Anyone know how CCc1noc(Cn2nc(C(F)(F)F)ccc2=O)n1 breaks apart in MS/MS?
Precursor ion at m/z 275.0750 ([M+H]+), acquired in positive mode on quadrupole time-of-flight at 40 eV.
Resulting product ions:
- > 30 %: 177.028 [C6H4F3N2O+] 149.033 [C5H4F3N2+] 101.020
- 5–30 %: 75.005
- ≤ 5 %: 157.022 123.005 121.026 102.015
Collision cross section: 154.5
